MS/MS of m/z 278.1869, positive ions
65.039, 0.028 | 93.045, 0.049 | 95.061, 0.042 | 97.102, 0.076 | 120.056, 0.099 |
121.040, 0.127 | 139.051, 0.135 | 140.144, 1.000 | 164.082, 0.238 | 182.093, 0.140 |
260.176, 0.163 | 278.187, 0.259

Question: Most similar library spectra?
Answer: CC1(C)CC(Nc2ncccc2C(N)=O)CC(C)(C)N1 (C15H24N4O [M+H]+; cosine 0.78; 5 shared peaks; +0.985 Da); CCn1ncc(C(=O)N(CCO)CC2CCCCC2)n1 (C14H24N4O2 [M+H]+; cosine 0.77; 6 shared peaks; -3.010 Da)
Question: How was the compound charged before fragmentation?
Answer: [M+H]+
Question: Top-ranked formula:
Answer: C15H23N3O2
Question: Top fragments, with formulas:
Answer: 260.176 C15H22N3O+; 164.082 C8H10N3O+; 140.144 C9H18N+
Question: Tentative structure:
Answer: C(=O)(c1ccc(C)nn1)N(CCO)CC1CCCCC1
Question: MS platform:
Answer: Bruker timsTOF Pro 2
Question: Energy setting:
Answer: stepped 20/40/60 eV
Question: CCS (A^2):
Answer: 169.9
